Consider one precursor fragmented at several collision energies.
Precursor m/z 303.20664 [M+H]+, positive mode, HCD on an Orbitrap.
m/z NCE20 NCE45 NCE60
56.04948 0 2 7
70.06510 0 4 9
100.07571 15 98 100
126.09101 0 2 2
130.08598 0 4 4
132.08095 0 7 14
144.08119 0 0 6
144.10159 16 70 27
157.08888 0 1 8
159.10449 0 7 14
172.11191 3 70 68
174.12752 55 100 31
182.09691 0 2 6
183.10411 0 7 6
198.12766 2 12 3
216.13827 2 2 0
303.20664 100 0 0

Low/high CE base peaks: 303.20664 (C18H27N2O2+) / 100.07571 (C5H10NO+).
Q: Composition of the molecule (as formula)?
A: C18H26N2O2
Q: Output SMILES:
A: Cc1ccc2c(c1)c(C)c(C)n2CC(O)CN1CCOCC1
